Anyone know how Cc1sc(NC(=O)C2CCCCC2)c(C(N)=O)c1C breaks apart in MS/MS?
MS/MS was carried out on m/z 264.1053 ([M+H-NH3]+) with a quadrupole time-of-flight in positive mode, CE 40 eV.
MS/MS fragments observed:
> 30 %: 154.0326 [C7H8NOS+], 83.0862 [C6H11+], 126.0380 [C6H8NS+]. 5–30 %: 99.0271, 93.0579 [C6H7N+]. ≤ 5 %: 92.0503 [C6H6N+].
